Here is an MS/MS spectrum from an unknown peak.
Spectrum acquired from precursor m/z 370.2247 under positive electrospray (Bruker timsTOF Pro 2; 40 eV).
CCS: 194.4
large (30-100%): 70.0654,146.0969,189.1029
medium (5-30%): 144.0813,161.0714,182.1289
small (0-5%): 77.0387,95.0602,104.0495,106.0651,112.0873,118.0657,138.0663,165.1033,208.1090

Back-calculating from [M+H]+, 370.2247 - 1.0073 yields a neutral mass of 369.2174 Da.
Got 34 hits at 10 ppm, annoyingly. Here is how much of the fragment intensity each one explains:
C17H28FN5O3 -0.5 ppm, 100%
C18H32N3O3P -1.9 ppm, 100%
C20H27N5O2 +2.6 ppm, 100%
C17H31N5O2S -6.6 ppm, 100%
Tied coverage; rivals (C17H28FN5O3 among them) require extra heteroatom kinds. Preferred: C20H27N5O2, +2.6 ppm, RDBE 10.
Given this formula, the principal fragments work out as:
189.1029 C11H13N2O+, loss of C9H15N3O
182.1289 C9H16N3O+, loss of C11H12N2O
165.1033 C9H13N2O+, loss of C11H15N3O
161.0714 C9H9N2O+, loss of C11H19N3O
146.0969 C10H12N+, loss of C10H16N4O2
144.0813 C10H10N+, loss of C10H18N4O2
70.0654 C4H8N+, loss of C16H20N4O2; pyrrolinium (proline/pyrrolidine immonium)
Everything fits C(C)(C)c1nc(C2CCCN2C(=O)NC2CCN(c3ccccc3)C2)no1, a C20H27N5O2 molecule.
